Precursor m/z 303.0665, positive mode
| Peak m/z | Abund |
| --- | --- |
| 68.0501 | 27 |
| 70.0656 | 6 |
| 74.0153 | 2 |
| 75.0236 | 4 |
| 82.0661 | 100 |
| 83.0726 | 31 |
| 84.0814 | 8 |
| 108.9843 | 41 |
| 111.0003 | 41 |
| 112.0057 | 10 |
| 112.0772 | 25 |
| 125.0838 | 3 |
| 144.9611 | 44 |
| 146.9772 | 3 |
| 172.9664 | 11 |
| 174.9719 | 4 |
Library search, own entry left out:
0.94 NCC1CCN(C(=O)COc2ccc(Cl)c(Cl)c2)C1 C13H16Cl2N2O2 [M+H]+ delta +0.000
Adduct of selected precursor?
[M+H]+
Assigned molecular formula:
C13H16Cl2N2O2
Top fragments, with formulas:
144.9611 C6H3Cl2+; 111.0003 C6H4Cl+; 108.9843 C6H2Cl+; 82.0661 C5H8N+; 68.0501 C4H6N+
Translate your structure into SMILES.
NCC1CCN(C(=O)COc2cc(Cl)ccc2Cl)C1
Instrument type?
Bruker timsTOF Pro 2
CE:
60 eV
Collision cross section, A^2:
165.2
